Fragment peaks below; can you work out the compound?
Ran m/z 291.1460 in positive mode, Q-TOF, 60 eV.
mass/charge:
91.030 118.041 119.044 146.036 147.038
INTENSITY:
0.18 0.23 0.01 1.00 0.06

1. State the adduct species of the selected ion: [M+H]+
2. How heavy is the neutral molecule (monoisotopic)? 290.1379
3. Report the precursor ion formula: C14H19N4O3+
4. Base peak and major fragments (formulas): 146.036 C7H4N3O+; 118.041 C6H4N3+
5. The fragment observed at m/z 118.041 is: C6H4N3+
6. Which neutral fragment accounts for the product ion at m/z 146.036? C7H15NO2
7. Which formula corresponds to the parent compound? C14H18N4O3
8. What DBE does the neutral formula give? 8
9. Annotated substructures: ester; amide; pyrazole; pyrimidine
10. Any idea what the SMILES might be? CCOC(=O)C(C)C(C)NC(=O)c1cc2ncccn2n1
